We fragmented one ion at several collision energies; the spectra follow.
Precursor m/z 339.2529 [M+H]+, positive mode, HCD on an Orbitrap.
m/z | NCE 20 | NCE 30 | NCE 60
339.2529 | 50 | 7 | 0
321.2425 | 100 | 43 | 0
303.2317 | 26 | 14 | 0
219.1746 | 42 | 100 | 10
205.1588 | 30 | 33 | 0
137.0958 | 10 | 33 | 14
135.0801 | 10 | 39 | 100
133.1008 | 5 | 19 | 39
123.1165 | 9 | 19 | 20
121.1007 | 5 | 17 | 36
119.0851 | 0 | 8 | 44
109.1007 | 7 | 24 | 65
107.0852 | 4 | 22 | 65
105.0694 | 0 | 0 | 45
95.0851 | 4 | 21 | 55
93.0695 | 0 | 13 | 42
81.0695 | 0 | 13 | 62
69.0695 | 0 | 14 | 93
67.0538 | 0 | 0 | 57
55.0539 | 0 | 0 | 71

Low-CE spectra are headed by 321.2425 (C20H33O3+); high-CE spectra are headed by 135.0801 (C9H11O+).
{"fragments": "321.2425 C20H33O3+, 303.2317 C20H31O2+, 219.1746 C15H23O+, 205.1588 C14H21O+, 137.0958 C9H13O+, 135.0801 C9H11O+, 133.1008 C10H13+, 123.1165 C9H15+", "formula": "C20H34O4", "smiles": "C1CCC2(C)C(CCC(C)(O)C(O)CO)C(C)=CC(=O)C2C1(C)C"}
